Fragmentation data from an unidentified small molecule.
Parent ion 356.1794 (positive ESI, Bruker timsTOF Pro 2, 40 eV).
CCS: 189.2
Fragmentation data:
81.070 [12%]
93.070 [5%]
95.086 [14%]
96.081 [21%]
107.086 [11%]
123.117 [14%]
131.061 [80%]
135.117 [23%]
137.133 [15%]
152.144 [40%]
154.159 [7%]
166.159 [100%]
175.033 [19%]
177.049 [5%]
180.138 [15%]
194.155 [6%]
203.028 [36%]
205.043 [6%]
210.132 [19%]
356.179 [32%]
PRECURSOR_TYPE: [M+H]+. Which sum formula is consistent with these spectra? C20H25N3OS. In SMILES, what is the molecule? CC1(C)CC2CC(C)(CN2C(=O)CSc2ncnc3ccccc23)C1. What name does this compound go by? 2-(quinazolin-4-ylsulfanyl)-1-{1,3,3-trimethyl-6-azabicyclo[3.2.1]octan-6-yl}ethan-1-one.
